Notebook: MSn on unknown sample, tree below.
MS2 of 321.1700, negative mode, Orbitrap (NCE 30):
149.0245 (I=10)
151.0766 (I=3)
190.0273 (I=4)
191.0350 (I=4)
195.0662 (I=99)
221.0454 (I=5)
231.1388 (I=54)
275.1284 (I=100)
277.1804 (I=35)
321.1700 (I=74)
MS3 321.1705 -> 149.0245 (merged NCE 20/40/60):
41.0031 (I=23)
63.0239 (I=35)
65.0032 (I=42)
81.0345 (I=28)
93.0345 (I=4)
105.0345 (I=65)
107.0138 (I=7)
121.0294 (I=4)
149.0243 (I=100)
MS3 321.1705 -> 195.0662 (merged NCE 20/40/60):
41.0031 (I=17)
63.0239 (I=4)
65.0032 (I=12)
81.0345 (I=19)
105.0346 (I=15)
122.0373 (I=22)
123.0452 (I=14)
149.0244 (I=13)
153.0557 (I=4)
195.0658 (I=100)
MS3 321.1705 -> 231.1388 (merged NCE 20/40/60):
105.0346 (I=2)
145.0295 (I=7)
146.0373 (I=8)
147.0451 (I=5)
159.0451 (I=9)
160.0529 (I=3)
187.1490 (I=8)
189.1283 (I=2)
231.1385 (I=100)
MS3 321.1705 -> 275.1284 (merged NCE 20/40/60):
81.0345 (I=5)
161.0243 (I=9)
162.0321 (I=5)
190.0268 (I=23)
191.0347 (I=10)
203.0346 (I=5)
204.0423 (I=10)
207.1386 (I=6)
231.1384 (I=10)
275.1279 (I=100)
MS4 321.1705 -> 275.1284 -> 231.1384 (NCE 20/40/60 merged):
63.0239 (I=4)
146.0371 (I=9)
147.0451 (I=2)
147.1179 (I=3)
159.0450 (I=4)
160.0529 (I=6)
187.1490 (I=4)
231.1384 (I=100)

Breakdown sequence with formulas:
C18H25O5- -(C10H20O2)-> C8H5O3-
C18H25O5- -(C8H14O)-> C10H11O4-
C18H25O5- -(C3H6O3)-> C15H19O2-
C18H25O5- -(C2H6O)-> C16H19O4- -(CO2)-> C15H19O2-
1. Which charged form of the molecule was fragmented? [M-H]-
2. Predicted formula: C18H26O5
3. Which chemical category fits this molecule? Carbonyl compounds
4. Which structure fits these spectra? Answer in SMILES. CCCCCCCC(=O)c1c(O)cc(O)cc1CC(=O)OCC
5. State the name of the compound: Cytosporone b
6. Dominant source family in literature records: Diaporthaceae
